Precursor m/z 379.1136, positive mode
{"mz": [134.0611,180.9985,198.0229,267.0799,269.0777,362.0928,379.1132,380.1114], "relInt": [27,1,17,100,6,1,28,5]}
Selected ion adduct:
[M+H]+
Assigned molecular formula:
C18H19FN2O4S
The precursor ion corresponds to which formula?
C18H20FN2O4S+
Key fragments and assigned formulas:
267.0799 C12H15N2O3S+
Q: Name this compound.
3-{[3-(2-fluorophenoxy)pyrrolidin-1-yl]sulfonyl}-5-methylbenzamide
What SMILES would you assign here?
Cc1cc(C(N)=O)cc(S(=O)(=O)N2CCC(Oc3ccccc3F)C2)c1
MS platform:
Bruker timsTOF Pro 2
Energy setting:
20 eV
Collision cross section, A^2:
182.3
